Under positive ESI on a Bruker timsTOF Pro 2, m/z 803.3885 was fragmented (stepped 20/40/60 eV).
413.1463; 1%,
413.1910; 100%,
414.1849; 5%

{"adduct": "[2M+Na]+", "formula": "C18H26N6O4"}
